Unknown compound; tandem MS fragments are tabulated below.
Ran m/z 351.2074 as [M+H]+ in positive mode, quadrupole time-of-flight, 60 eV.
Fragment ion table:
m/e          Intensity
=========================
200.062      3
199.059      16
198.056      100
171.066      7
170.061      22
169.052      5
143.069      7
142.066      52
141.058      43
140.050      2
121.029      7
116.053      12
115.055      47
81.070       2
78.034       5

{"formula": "C22H26N2O2", "smiles": "O=C(c1ccc(Oc2cccnc2)cc1)N1CCCC(C2CCC2)CC1", "name": "4-cyclobutyl-1-[4-(pyridin-3-yloxy)benzoyl]azepane"}
